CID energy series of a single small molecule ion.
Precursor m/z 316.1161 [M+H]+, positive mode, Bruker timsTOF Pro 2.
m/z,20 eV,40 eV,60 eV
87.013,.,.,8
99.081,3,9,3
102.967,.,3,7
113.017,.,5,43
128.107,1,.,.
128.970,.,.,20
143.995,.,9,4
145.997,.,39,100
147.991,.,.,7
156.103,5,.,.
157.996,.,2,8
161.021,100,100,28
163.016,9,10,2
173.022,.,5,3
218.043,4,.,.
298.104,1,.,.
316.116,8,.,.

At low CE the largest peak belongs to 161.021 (C5H9N2S2+); by high CE, 145.997 (C4H6N2S2+) is largest.
fragments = 161.021 C5H9N2S2+; 145.997 C4H6N2S2+; 128.970 C4H3NS2+; 113.017 C4H5N2S+
formula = C13H21N3O2S2
smiles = CSc1sc(NC(=O)CNC(=O)CC(C)(C)C)nc1C
